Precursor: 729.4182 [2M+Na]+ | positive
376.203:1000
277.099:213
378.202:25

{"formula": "C18H31N3O2S", "fragments": "376.203 C18H31N3NaO2S+", "instrument": "Bruker timsTOF Pro 2", "collision_energy": "60 eV", "ccs": "267.4"}
